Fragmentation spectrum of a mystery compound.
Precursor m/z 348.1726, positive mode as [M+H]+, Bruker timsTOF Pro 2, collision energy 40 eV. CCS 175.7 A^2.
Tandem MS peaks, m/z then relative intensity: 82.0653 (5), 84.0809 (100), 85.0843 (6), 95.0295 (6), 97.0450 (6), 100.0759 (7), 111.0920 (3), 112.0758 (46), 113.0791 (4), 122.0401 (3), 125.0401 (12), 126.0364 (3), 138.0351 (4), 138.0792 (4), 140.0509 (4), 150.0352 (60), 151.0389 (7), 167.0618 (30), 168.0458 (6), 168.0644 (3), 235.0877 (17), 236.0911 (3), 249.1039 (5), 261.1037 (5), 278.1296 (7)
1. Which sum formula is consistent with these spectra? C18H22FN3O3
2. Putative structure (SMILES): CCCC(=O)N1CCCC(c2nc(COc3cccc(F)c3)no2)C1
